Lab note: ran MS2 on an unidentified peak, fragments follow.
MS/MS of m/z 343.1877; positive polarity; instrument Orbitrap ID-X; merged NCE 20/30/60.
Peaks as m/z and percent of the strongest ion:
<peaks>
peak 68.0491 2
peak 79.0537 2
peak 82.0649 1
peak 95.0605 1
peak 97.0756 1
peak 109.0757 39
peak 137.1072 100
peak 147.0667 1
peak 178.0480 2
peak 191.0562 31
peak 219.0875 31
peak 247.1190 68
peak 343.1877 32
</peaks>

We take [M+H]+, so the intact neutral weighs 343.1877 - 1.0073 = 342.1804 Da.
The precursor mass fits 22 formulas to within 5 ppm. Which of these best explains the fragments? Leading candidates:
C17H22N6O2 0.0 ppm, 100%
C17H30N2OS2 +1.4 ppm, 100%
C12H23ClN10 +2.5 ppm, 54%
C12H25F3N6S -2.7 ppm, 88%
Coverage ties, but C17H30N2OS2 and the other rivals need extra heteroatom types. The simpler C17H22N6O2 is right (0.0 ppm; RDBE 10).
Taking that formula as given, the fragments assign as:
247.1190 C12H15N4O2+, loss of C5H8N2
219.0875 C10H11N4O2+, loss of C7H12N2
191.0562 C8H7N4O2+, loss of C9H16N2
137.1072 C8H13N2+, loss of C9H10N4O2
109.0757 C6H9N2+, loss of C11H14N4O2
Substructures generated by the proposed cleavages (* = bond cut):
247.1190 *CCCNc1nc2cc(C(=O)O)cnc2n1CC
219.0875 *CNc1nc2cc(C(=O)O)cnc2n1CC
137.1072 *CCCn1nc(C)cc1C
109.0757 *Cn1nc(C)cc1C
The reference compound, CCn1c(NCCCn2nc(C)cc2C)nc2cc(C(=O)O)cnc21, has the formula C17H22N6O2.
